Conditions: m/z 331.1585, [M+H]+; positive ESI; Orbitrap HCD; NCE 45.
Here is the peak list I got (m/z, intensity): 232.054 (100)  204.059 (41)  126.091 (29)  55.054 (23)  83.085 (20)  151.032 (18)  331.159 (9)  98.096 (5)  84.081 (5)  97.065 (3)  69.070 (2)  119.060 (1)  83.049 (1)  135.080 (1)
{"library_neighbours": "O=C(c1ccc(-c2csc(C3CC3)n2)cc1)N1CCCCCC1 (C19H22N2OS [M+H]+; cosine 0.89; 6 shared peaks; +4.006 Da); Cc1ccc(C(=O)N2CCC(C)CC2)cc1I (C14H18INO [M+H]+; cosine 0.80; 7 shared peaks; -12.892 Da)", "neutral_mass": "330.1514", "formula": "C17H22N4OS", "smiles": "Cc1ccnc(Nc2nc(C)c(C(=O)N3CCC(C)CC3)s2)c1", "name": "4-METHYL-N-[4-METHYL-5-(4-METHYLPIPERIDINE-1-CARBONYL)-1,3-THIAZOL-2-YL]PYRIDIN-2-AMINE"}
